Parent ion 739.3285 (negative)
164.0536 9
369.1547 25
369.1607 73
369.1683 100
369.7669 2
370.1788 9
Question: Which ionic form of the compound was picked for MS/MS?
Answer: [2M-H]-
Question: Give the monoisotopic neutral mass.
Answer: 370.1693
Question: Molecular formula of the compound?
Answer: C21H23FN2O3
Question: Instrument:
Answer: Bruker timsTOF Pro 2
Question: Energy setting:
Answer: 40 eV
Question: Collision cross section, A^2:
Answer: 261.2
